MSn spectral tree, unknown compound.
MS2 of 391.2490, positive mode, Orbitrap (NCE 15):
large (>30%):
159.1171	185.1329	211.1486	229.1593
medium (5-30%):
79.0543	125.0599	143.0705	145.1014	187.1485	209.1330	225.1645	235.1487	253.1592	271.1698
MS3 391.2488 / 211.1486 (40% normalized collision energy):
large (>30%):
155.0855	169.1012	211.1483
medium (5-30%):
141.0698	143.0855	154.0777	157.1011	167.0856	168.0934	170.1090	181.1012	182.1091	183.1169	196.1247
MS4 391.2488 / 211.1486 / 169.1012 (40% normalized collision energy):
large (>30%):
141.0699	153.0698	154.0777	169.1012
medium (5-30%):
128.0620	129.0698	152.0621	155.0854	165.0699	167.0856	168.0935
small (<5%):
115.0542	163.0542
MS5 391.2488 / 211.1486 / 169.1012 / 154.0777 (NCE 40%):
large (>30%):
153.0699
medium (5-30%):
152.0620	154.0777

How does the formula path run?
C23H35O5+, minus C7H16O5 gives C16H19+, minus C3H6 gives C13H13+, minus CH3 gives C12H10+
Anyone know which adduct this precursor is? [M+H]+
Elemental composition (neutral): C23H34O5
Biosynthetic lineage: Polyketides; Cyclic polyketides
Which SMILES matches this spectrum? CCC(C)C(=O)OC1CCC=C2C=CC(C)C(CCC3CC(O)CC(=O)O3)C21
Molecule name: Mevastatin
